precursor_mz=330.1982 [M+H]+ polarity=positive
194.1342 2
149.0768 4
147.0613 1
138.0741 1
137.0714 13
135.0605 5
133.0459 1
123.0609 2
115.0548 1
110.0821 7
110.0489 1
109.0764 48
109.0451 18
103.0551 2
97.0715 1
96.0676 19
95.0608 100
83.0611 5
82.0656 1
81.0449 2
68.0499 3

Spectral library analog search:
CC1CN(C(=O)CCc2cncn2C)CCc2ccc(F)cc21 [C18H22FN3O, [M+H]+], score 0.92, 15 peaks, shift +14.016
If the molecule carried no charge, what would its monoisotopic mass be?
329.1903
Possible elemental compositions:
C19H24FN3O (+1.8 ppm), C14H24F5N3 (+5.7 ppm), C12H21F2N9 (+6.5 ppm), C9H28N7O4P (-9.5 ppm); 24 CHNOPSFCl formulas within 10 ppm
Chemical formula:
C19H24FN3O
Can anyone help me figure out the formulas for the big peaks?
137.0714 C7H9N2O+; 109.0764 C6H9N2+; 109.0451 C7H6F+; 95.0608 C5H7N2+; 83.0611 C4H7N2+
Hallmark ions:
109.0451 = fluorobenzyl
How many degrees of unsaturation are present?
9
Functional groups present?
amide, benzene ring, imidazole, aryl fluoride
Output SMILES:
Cn1cncc1CCC(=O)N1CCCC(c2ccc(F)cc2)CC1
Instrument:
Bruker timsTOF Pro 2
Which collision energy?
60 eV
CCS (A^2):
174.2
